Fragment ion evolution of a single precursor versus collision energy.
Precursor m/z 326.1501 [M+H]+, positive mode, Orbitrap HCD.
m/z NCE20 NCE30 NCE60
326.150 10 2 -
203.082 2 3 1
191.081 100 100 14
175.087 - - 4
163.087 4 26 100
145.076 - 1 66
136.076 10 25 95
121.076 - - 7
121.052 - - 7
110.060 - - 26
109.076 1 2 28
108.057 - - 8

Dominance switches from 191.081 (C10H11N2O2+) to 163.087 (C9H11N2O+) across the collision energy range.
- Assigned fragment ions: 191.081 C10H11N2O2+, 163.087 C9H11N2O+, 145.076 C9H9N2+, 136.076 C8H10NO+, 109.076 C6H9N2+
- MolecularFormula: C18H19N3O3
- Translate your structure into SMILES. COc1ccc(N2CC(C(=O)Nc3cc(C)ccn3)CC2=O)cc1
- What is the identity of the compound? 1-(4-methoxyphenyl)-N-(4-methylpyridin-2-yl)-5-oxopyrrolidine-3-carboxamide
